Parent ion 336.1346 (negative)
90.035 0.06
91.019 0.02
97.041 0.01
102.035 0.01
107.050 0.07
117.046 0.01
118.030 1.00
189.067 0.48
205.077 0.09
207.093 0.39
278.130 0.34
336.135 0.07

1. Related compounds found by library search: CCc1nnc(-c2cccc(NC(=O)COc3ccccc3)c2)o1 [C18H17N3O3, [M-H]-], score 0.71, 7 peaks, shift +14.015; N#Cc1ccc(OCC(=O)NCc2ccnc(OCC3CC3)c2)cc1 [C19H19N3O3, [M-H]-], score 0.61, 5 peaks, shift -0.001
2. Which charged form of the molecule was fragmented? [M-H]-
3. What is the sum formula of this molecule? C19H19N3O3
4. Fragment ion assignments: 278.130 C17H16N3O-; 189.067 C10H9N2O2-; 118.030 C7H4NO-
5. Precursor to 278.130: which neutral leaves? C2H2O2
6. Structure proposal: CCc1nnc(-c2cccc(OCC(=O)Nc3ccccc3C)c2)o1
7. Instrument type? Orbitrap ID-X, MSn scans merged into one pseudo-MS2
8. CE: NCE 20/30/40/60 merged
